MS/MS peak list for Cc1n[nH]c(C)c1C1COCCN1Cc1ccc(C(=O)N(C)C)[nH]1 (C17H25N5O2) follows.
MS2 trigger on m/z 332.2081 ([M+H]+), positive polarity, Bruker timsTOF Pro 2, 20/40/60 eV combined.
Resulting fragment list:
182.1299	100	C9H16N3O+
151.0875	65	C8H11N2O+
139.0874	18	C7H11N2O+
123.0925	7	C7H11N2+
108.0451	2	C6H6NO+
106.0295	20	C6H4NO+
97.0769	5	C5H9N2+
80.0504	2	C5H6N+
78.0348	8	C5H4N+
CCS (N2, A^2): 175.8
